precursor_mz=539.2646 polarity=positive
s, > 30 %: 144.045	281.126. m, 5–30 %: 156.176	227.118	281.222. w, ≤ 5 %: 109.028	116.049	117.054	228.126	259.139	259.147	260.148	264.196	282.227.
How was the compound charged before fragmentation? [2M+Na]+
From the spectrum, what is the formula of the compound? C15H18N2O2
Annotate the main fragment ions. 281.126 C15H18N2NaO2+; 227.118 C14H15N2O+; 144.045 C9H6NO+
Enter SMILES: COCC1CCCN1C(=O)c1cccc2cc[nH]c12
MS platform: Bruker timsTOF Pro 2
Collision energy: 60 eV
CCS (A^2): 227.2
